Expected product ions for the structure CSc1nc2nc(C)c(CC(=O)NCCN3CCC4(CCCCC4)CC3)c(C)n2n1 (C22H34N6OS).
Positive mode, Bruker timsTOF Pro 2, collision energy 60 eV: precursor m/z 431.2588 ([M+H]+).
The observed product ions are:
(161.0835, 28) / (180.1756, 36) / (188.0786, 29) / (201.1018, 31) / (207.0708, 100) / (231.1126, 29) / (235.0656, 71) / (278.1083, 91)
